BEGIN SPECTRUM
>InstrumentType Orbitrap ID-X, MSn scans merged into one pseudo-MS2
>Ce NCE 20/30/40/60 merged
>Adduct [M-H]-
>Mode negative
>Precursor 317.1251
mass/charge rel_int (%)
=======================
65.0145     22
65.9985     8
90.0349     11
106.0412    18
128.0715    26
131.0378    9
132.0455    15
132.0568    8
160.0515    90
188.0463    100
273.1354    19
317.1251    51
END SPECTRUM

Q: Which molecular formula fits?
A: C15H18N4O4
Q: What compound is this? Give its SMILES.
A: Cc1nc2cc[nH]n2c(=O)c1CC(=O)N1CCCC(C(=O)O)C1
